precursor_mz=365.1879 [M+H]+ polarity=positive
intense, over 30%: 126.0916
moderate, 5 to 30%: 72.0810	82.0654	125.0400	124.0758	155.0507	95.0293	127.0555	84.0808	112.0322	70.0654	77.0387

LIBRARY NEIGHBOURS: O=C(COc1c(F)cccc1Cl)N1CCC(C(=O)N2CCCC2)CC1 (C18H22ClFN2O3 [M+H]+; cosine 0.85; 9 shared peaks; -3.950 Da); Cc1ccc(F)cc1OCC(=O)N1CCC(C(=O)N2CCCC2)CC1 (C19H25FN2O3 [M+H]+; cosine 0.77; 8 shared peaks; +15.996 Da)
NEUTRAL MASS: 364.1798
CANDIDATE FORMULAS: C20H29O4P (+0.8 ppm), C19H25FN2O4 (+2.2 ppm), C17H24F4N2O2 (+8.9 ppm); 58 CHNOPSFCl formulas within 10 ppm
FORMULA: C19H25FN2O4
RDBE: 8
SMILES: COc1ccc(OCC(=O)N2CCC(C(=O)N3CCCC3)CC2)cc1F
NAME: 2-(3-fluoro-4-methoxyphenoxy)-1-[4-(pyrrolidine-1-carbonyl)piperidin-1-yl]ethan-1-one
INSTRUMENT: Bruker timsTOF Pro 2
COLLISION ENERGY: 60 eV
CCS: 189.5
